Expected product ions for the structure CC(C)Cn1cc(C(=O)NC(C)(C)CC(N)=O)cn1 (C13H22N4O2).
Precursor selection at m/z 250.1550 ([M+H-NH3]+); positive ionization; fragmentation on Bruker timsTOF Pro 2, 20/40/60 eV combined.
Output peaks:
No.,质荷比,相对强度,归属
1,83.049,0.644,C5H7O+
2,95.024,0.895,C4H3N2O+
3,151.087,1.000,C8H11N2O+
4,168.114,0.374,C8H14N3O+
5,208.146,0.084,C11H18N3O+
6,250.157,0.106,C13H20N3O2+
Collision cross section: 162.6
